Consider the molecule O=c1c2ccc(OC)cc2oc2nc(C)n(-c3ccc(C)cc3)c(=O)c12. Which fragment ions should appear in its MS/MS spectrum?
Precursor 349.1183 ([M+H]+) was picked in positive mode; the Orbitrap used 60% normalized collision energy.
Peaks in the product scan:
mz: [91.054, 132.080, 175.097, 201.113, 306.100, 334.095, 349.118]
intensity: [169, 825, 105, 148, 1000, 108, 487]
